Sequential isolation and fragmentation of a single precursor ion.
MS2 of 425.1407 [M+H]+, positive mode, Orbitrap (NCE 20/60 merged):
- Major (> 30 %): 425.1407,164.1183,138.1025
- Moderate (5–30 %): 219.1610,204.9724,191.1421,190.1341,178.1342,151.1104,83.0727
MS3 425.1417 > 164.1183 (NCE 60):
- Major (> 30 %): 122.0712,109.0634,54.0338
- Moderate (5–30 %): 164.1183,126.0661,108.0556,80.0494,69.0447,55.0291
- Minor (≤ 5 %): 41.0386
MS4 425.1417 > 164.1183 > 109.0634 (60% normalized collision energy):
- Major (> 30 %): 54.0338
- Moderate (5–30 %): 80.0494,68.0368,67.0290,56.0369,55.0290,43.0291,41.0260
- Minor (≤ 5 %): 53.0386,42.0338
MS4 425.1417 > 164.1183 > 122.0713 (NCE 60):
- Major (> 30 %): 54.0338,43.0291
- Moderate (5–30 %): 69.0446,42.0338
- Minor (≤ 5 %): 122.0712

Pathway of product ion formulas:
C19H26ClN4O3S+ -(C10H12ClNO3S)-> C9H14N3+ -(C4H7)-> C5H7N3+
C19H26ClN4O3S+ -(C10H12ClNO3S)-> C9H14N3+ -(C3H6)-> C6H8N3+
1. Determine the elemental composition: C19H25ClN4O3S
2. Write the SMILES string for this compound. Clc1cc(S(=O)(=O)N2CCCC(c3nnc4n3CCCCC4)C2)ccc1OC
